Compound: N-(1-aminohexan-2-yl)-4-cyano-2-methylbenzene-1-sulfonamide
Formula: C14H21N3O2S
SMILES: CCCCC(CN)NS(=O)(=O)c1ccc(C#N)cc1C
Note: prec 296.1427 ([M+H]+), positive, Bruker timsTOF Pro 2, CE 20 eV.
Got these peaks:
MZ,Relative,Ion
83.086,0.15,C6H11+
100.113,0.82,C6H14N+
116.050,0.10,C8H6N+
144.056,0.07,
164.016,0.04,C8H6NOS+
180.012,0.43,C8H6NO2S+
209.038,0.76,C9H9N2O2S+
223.054,0.08,C10H11N2O2S+
279.117,0.45,C14H19N2O2S+
296.143,1.00,C14H22N3O2S+
